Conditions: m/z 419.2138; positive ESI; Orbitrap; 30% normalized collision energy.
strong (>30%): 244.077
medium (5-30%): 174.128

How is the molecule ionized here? [M+H]+
Elemental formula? C26H27FN2O2
Suggested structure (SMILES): Cc1cc(C)cc(C2CCCN2Cc2ccc(Oc3ccc(C(N)=O)cc3F)cc2)c1
What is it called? Aticaprant
